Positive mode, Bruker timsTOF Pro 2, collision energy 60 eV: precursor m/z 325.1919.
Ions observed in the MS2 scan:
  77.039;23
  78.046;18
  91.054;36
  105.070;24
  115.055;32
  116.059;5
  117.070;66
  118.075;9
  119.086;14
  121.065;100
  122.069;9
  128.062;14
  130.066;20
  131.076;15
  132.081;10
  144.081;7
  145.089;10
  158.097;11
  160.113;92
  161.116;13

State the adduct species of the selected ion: [M+H]+. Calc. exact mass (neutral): 324.1838. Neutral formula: C20H24N2O2. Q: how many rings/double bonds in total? 10. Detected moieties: amide; methoxy; tertiary amine; benzene ring. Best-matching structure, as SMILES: COc1ccc(CNC(=O)C(C)N2CCc3ccccc3C2)cc1.
